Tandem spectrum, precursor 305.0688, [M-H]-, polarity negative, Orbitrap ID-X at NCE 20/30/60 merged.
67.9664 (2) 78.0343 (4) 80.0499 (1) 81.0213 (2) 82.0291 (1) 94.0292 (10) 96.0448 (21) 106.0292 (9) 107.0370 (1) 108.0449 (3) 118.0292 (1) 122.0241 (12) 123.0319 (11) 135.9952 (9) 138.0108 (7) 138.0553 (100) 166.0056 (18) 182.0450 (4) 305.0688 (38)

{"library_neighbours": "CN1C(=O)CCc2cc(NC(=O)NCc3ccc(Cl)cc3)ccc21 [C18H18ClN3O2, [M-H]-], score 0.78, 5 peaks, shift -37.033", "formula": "C15H15ClN2O3", "precursor_ion": "C15H14ClN2O3-", "fragments": "166.0056 C8H5ClNO-, 138.0553 C7H8NO2-, 138.0108 C7H5ClN-, 122.0241 C6H4NO2-, 106.0292 C6H4NO-, 96.0448 C5H6NO-, 94.0292 C5H4NO-, 78.0343 C5H4N-", "smiles": "COc1cn(C)c(C(=O)NCc2ccc(Cl)cc2)cc1=O"}
